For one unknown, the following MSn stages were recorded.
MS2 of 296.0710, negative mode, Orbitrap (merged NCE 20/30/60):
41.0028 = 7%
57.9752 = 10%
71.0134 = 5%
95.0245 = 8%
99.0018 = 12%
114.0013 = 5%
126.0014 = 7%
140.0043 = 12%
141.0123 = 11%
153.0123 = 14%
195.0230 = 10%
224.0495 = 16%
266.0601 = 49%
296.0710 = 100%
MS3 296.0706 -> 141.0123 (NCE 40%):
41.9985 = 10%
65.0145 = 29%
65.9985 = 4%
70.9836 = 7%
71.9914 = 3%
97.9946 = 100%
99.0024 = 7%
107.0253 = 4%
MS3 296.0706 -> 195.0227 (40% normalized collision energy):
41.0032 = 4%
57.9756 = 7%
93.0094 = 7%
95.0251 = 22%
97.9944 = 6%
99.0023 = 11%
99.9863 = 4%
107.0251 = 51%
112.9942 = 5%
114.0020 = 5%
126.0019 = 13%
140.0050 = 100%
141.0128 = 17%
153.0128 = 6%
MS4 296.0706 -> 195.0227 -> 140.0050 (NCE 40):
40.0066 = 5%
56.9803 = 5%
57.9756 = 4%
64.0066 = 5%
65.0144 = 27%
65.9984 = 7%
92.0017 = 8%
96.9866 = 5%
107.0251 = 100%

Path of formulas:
C12H14N3O4S- -(C7H9NO3)-> C5H5N2OS-
C12H14N3O4S- -(C4H7NO2)-> C8H7N2O2S- -(C3H3O)-> C5H4N2OS-
Q: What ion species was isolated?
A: [M-H]-
Q: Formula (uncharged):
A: C12H15N3O4S
Q: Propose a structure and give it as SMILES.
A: CC(=O)N1CC(C(=O)Nc2ncc(C3(O)COC3)s2)C1
